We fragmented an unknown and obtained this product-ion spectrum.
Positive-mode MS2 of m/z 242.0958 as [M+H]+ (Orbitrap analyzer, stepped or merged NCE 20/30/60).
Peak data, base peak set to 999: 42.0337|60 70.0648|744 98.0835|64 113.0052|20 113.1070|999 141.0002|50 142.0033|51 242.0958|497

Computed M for [M+H]+: 242.0958 - 1.0073 = 241.0885
Candidates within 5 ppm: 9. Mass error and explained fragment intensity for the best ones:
C10H15N3O2S +0.1 ppm, 97%
C7H13F2N3O4 +4.6 ppm, 94%
C7H16FN3O3S -4.6 ppm, 94%
Top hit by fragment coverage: C10H15N3O2S [+0.1 ppm, RDBE 5]
Interpreting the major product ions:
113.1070 C6H13N2+, loss of C4H3NO2S
98.0835 C5H10N2+, loss of C5H6NO2S
70.0648 C4H8N+, loss of C6H8N2O2S
42.0337 C2H4N+, loss of C8H12N2O2S
Substructures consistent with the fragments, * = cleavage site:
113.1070 *CN1CCN(C)CC1
98.0835 *N1CCN(C)CC1
Match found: C10H15N3O2S / c1(C(=O)O)csc(CN2CCN(C)CC2)n1
